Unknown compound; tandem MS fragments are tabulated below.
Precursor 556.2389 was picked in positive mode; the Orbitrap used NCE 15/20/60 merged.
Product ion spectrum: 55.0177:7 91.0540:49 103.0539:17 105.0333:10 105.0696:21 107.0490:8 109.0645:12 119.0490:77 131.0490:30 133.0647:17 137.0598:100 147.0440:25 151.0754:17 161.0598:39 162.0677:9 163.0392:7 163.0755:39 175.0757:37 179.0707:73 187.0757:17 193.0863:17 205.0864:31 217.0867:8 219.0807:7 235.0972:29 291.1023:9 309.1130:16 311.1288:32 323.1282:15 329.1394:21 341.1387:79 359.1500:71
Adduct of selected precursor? [M+NH4]+
Anyone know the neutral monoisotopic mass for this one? 538.2050
Annotated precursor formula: C26H38NO12+
Annotate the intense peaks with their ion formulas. 359.1500 C20H23O6+, 341.1387 C20H21O5+, 179.0707 C10H11O3+, 163.0755 C10H11O2+, 161.0598 C10H9O2+, 137.0598 C8H9O2+, 119.0490 C8H7O+, 91.0540 C7H7+
Looking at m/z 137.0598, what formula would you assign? C8H9O2+
Precursor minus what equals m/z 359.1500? C6H15NO6
Do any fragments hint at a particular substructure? 91.0540 = benzyl/tropylium
Formula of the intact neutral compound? C26H34O12
What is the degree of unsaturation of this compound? 10
Superclass/class: Organic oxygen compounds > Organooxygen compounds > Carbohydrates and carbohydrate conjugates
Can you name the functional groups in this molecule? phenol; alcohol; methoxy; glycoside; benzene ring
Candidate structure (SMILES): COc1ccc(C(OC2OC(CO)C(O)C(O)C2O)C(CO)Oc2ccc(C=CCO)cc2OC)cc1O
